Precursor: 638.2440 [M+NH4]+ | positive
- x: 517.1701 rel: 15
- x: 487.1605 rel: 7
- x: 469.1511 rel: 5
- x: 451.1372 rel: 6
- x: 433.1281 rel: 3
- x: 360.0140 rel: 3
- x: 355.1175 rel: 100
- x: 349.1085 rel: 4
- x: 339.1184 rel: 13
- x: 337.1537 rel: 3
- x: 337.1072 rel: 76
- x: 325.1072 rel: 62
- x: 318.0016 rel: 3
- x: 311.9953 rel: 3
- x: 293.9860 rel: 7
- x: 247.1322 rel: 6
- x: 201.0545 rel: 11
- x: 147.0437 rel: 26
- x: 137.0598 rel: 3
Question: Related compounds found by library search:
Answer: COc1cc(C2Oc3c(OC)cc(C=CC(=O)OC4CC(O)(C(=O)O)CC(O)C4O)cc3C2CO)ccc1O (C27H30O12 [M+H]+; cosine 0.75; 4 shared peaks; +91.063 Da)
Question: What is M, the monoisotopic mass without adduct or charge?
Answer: 620.2105
Question: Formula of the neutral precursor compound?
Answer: C30H36O14
Question: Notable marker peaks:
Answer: 147.0437 = coumaroyl acylium
Question: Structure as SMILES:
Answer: COc1cc(C2Oc3c(OC)cc(C=CC(=O)OCC4OC(OC(C)(C)C(=O)O)C(O)C(O)C4O)cc3C2CO)ccc1O
Question: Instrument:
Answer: Orbitrap ID-X
Question: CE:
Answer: NCE 20
